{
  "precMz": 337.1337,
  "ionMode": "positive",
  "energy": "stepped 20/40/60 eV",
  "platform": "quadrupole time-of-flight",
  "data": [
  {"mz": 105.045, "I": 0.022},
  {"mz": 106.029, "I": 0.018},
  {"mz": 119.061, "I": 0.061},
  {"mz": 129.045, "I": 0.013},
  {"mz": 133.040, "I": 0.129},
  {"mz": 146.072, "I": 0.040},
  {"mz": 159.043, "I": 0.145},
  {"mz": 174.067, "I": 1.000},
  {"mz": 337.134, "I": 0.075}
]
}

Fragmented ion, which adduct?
[M+H]+
Formula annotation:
C15H20N4O3S
Deduced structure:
O=S1(=O)CCN(C(=O)c2c[nH]cc2-c2cnn(C)c2)CC(C)C1
